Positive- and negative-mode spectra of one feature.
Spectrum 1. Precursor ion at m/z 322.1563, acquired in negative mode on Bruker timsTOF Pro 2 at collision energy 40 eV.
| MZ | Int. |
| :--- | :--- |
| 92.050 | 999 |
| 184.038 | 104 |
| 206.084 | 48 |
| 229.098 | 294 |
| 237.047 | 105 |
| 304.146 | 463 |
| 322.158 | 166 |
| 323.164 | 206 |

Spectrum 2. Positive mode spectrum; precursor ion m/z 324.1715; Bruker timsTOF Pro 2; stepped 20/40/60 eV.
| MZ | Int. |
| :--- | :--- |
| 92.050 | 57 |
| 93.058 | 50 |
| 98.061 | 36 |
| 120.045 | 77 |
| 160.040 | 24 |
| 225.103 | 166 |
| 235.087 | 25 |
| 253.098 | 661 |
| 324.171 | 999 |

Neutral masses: 323.1636 from 322.1563 as [M-H]-; 323.1642 from 324.1715 as [M+H]+.
Assigned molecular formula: C19H21N3O2
Can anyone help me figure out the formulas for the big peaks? from the [M+H]+ precursor, 253.098 C15H13N2O2+; 225.103 C14H13N2O+; 120.045 C7H6NO+; 93.058 C6H7N+; 92.050 C6H6N+
Annotated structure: Cc1cc(C(=O)Nc2cccc(C(=O)N3CCCC3)c2C)ccn1
Substance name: 2-methyl-N-[2-methyl-3-(pyrrolidine-1-carbonyl)phenyl]pyridine-4-carboxamide
